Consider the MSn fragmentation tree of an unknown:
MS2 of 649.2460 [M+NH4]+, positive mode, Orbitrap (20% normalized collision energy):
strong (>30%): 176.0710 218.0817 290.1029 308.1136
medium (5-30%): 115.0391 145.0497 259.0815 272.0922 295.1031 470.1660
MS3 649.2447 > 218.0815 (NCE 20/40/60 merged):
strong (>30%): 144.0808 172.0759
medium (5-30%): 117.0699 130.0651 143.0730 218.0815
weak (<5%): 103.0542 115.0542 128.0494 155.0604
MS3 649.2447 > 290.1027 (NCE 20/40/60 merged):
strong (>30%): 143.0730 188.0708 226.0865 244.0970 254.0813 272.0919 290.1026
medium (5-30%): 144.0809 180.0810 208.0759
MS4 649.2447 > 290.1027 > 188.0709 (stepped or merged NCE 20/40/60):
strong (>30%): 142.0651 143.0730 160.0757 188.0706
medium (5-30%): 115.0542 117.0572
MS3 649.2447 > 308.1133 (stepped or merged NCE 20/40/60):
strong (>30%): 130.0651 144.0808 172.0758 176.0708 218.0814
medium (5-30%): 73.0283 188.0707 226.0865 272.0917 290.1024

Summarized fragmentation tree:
C27H41N2O16+ -(C15H29NO13)-> C12H12NO3+
C27H41N2O16+ -(C12H25NO11)-> C15H16NO5+ -(C4H6O3)-> C11H10NO2+
C27H41N2O16+ -(C12H23NO10)-> C15H18NO6+
Question: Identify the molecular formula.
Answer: C27H37NO16
Question: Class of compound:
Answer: Indoles and derivatives / Indolyl carboxylic acids and derivatives
Question: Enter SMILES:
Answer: O=C(O)Cc1cn(C2OCC(OC3OC(CO)C(O)C(O)C3O)C(O)C2OC2OC(CO)C(O)C(O)C2O)c2ccccc12
